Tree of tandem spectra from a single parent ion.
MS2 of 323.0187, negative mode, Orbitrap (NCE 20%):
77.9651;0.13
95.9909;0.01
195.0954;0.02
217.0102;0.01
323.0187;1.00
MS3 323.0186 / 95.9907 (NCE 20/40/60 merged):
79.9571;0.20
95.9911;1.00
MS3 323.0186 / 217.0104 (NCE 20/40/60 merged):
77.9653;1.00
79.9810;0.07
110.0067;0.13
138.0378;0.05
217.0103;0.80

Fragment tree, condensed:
C10H15N2O4S3-, minus C6H13NO4S2 gives C4H2NS-
C10H15N2O4S3-, minus C3H6O2S gives C7H9N2O2S2-
{"adduct": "[M-H]-", "formula": "C10H16N2O4S3", "class": "2,3,5-trisubstituted thiophenes", "smiles": "CCNC1CC(C)S(=O)(=O)c2sc(S(N)(=O)=O)cc21", "name": "dorzolamide"}
